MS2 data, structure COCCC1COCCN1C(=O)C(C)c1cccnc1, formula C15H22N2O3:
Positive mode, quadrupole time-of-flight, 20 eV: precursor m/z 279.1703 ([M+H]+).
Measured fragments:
279.171 999 C15H23N2O3+
247.145 708 C14H19N2O2+
146.118 260 C7H16NO2+
106.066 183 C7H8N+
134.060 165 C8H8NO+
86.060 39 C4H8NO+
219.113 36 C12H15N2O2+
114.092 24 C6H12NO+
